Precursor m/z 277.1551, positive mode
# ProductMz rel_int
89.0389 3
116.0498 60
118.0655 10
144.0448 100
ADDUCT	[M+H]+
FORMULA	C15H20N2O3
FRAGMENTS	144.0448 C9H6NO+, 118.0655 C8H8N+, 116.0498 C8H6N+
SMILES	COCC(C)(CCO)NC(=O)c1ccc2[nH]ccc2c1
INSTRUMENT	Bruker timsTOF Pro 2
COLLISION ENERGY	40 eV
CCS	164.9
